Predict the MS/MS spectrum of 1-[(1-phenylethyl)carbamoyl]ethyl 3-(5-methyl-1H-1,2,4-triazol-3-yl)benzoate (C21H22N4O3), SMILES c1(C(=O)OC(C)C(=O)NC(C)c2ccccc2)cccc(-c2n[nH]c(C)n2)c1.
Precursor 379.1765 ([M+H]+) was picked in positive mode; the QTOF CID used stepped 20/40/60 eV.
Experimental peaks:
77.039=21, 90.034=39, 103.055=30, 105.070=238, 117.045=62,
131.061=21, 158.072=477, 186.067=1000, 204.077=35, 258.088=41,
275.114=95
Ion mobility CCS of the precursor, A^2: 187.0
